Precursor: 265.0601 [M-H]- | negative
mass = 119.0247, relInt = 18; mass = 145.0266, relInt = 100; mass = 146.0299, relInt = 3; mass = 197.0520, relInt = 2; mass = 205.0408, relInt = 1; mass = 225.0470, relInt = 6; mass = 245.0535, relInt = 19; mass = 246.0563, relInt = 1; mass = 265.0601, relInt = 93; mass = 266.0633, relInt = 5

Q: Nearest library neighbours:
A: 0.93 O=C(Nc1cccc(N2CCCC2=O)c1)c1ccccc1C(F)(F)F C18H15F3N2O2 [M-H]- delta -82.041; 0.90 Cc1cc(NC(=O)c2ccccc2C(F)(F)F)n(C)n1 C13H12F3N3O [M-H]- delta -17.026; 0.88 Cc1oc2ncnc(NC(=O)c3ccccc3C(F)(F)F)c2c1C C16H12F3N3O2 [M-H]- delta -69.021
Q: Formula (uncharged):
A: C13H9F3N2O
Q: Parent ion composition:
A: C13H8F3N2O-
Q: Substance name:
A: N-(pyridin-3-yl)-2-(trifluoromethyl)benzamide
Q: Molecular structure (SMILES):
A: O=C(Nc1cccnc1)c1ccccc1C(F)(F)F
Q: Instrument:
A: Bruker timsTOF Pro 2
Q: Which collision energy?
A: 20 eV
Q: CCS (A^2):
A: 152.5
